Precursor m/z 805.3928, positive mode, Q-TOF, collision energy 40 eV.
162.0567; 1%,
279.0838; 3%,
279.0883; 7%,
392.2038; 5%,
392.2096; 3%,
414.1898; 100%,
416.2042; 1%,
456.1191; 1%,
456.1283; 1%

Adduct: [2M+Na]+
Formula: C22H25N5O2
Fragments: 414.1898 C22H25N5NaO2+; 279.0883 C15H11N4O2+
Smiles: CN(C(=O)c1ccccc1C(=O)NCc1nnc2ccccn12)C1CCCCC1
